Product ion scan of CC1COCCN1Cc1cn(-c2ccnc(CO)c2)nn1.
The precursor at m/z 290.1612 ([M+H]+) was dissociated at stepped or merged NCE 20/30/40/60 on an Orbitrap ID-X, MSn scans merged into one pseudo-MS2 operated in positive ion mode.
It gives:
over 30% | 161.0709, 131.0603, 114.0913, 56.0494
5 to 30% | 290.1613, 262.1550, 138.0913, 116.0494, 89.0385, 80.0493, 63.0229, 51.0229, 41.0260
up to 5% | 204.1132, 132.0681, 104.0494, 96.0443, 95.0491, 78.0337, 53.0385
